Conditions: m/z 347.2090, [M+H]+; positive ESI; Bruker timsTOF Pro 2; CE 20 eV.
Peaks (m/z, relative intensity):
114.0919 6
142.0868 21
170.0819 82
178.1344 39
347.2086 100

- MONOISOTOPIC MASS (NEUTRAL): 346.2005
- MS2 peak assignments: 178.1344 C10H16N3+, 170.0819 C8H12NO3+, 142.0868 C7H12NO2+, 114.0919 C6H12NO+
- Formula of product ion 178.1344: C10H16N3+
- Neutral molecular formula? C18H26N4O3
- Unsaturation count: 8
- Structure, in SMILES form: Cc1ccnc(N2CCN(C(=O)CN3CCCCC(O)C3=O)CC2)c1
